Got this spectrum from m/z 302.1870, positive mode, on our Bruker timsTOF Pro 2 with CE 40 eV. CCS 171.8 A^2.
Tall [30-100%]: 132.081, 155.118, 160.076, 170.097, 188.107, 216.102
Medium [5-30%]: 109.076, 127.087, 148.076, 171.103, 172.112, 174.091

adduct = [M+H]+
formula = C17H23N3O2
smiles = NC1CCN(C(=O)CCCN2C(=O)CCc3ccccc32)C1
